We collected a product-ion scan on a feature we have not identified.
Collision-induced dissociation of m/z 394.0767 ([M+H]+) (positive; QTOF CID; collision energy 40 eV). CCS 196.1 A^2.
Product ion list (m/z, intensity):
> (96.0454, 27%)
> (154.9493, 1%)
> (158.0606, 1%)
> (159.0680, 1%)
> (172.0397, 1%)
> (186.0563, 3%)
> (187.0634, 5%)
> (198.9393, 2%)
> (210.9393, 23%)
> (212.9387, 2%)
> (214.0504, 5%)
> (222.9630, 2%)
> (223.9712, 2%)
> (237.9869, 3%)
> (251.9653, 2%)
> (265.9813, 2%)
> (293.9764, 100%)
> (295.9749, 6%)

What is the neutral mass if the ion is [M+H]+? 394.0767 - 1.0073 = 393.0694 Da.
The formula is C17H20BrN3O3 (+1.6 ppm, RDBE 9).
Assigned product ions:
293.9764 C12H9BrNO3+, loss of C5H12N2
214.0504 C12H8NO3+, loss of C5H13BrN2
210.9393 C8H4BrO2+, loss of C9H17N3O
187.0634 C11H9NO2+, loss of C6H12BrN2O
96.0454 C5H6NO+, loss of C12H15BrN2O2
Solution: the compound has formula C17H20BrN3O3 and SMILES Cc1cc(COc2ccc(C(=O)N(C)C3CCNC3)cc2Br)no1.
